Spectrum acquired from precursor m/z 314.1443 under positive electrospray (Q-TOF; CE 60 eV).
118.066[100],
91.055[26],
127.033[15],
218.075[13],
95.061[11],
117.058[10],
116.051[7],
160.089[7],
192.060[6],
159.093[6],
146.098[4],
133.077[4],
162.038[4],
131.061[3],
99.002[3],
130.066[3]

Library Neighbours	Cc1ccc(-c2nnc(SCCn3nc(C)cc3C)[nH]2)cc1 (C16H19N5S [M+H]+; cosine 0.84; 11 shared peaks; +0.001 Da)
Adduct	[M+H]+
Candidate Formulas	C11H22F2N3O3P (+1.1 ppm), C17H25Cl2N (+2.0 ppm), C16H19N5S (+2.9 ppm), C12H27NO4S2 (-3.6 ppm), C8H23N7O2S2 (+5.0 ppm); 31 CHNOPSFCl formulas within 10 ppm
Formula	C16H19N5S
Precursor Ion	C16H20N5S+
Smiles	CCn1c(SCCn2ccnc2)nnc1-c1ccc(C)cc1
